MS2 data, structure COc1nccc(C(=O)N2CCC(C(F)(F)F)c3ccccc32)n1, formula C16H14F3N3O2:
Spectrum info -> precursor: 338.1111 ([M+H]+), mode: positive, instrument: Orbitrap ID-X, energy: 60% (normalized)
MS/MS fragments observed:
42.034 -> I=3, 54.034 -> I=9, 66.033 -> I=12, 68.013 -> I=5, 81.044 -> I=13, 82.028 -> I=18, 95.023 -> I=6, 109.039 -> I=100, 110.047 -> I=3, 111.055 -> I=3, 130.065 -> I=3, 132.080 -> I=6, 200.068 -> I=2, 228.063 -> I=2, 264.063 -> I=9
